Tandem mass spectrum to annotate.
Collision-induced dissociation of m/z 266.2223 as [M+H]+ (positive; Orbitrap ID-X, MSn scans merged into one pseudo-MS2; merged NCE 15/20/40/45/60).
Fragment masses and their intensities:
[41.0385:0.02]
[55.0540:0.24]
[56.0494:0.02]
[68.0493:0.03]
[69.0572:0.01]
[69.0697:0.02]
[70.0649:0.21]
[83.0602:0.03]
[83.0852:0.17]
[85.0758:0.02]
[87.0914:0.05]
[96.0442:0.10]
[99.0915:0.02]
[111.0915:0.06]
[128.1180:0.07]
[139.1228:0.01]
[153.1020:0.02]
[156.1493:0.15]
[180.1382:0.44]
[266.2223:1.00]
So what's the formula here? C15H27N3O. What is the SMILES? C1CCC(CC(=O)N2CCC(N3CCNCC3)C2)C1.
